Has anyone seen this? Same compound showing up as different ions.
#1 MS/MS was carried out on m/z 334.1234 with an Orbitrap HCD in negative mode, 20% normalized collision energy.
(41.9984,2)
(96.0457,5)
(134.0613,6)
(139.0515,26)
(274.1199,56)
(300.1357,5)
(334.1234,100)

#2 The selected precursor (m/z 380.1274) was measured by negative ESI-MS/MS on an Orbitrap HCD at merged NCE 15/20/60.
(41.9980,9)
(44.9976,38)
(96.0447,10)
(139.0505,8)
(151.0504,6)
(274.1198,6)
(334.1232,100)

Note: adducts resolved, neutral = 335.1307 from 334.1234 as [M-H]-; 335.1292 from 380.1274 as [M+HCOO]-.
- Empirical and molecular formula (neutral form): C16H21N3O3S
- Which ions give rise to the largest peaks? from the [M+HCOO]- precursor, 151.0504 C7H7N2O2-; 139.0505 C6H7N2O2-; 96.0447 C5H6NO-; 41.9980 CNO-
- Canonical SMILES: Cc1noc(C)c1C(=O)NCC(c1ccoc1)N1CCSCC1
